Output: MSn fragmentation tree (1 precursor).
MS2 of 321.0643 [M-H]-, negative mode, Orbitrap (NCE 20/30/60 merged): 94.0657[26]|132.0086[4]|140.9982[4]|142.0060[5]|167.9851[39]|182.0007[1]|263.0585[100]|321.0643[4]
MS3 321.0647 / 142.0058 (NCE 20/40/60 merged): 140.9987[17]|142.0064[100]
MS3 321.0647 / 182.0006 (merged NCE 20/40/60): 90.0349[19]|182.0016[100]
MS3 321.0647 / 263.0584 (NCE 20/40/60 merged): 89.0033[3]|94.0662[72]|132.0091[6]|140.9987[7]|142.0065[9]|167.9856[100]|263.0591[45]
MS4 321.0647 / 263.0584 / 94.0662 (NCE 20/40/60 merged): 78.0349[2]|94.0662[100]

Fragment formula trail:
C15H14ClN2O4-, minus C9H9NO3 gives C6H5ClNO-
C15H14ClN2O4-, minus C7H9NO2 gives C8H5ClNO2-
C15H14ClN2O4-, minus C2H2O2 gives C13H12ClN2O2-, minus C7H4ClNO2 gives C6H8N-
Provide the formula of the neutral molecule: C15H15ClN2O4
Structural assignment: Cc1cc(C(=O)Nc2ccc(OCC(=O)O)c(Cl)c2)c(C)[nH]1
Compound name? 2-[2-chloro-4-(2,5-dimethyl-1H-pyrrole-3-amido)phenoxy]acetic acid
